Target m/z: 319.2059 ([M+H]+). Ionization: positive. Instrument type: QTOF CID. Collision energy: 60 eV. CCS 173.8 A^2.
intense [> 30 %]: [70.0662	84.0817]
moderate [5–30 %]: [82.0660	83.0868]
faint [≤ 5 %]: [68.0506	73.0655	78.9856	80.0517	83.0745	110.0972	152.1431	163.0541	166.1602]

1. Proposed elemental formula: C15H30N2O3S
2. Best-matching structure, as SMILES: C1(CNS(=O)(=O)CC(C)OC)CCCN1C1CCCCC1
